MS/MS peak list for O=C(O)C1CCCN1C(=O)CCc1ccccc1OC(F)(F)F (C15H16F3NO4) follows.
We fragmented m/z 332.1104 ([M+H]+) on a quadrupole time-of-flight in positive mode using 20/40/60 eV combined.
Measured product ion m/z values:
70.0668/32 = C4H8N+
103.0553/51
109.0458/24
116.0714/100 = C5H10NO2+
123.0613/14
189.0528/62 = C9H8F3O+
286.1054/22 = C14H15F3NO2+
332.1107/44 = C15H17F3NO4+
